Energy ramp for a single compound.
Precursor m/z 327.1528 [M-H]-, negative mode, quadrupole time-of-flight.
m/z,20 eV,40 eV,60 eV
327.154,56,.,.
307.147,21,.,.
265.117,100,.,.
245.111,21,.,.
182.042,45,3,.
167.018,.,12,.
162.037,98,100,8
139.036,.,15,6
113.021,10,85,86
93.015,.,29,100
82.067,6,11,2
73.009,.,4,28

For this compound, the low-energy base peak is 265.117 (C14H15F2N2O-) and the high-energy base peak is 93.015 (C6H2F-).
{"fragments": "307.147 C16H20FN2O3-; 265.117 C14H15F2N2O-; 245.111 C11H15F2N2O2-; 182.042 C9H6F2NO-; 162.037 C9H5FNO-; 139.036 C8H5F2-; 113.021 C6H3F2-; 93.015 C6H2F-", "formula": "C16H22F2N2O3", "smiles": "CC(NC(=O)N1CCCC(OCCO)C1)c1cccc(F)c1F"}
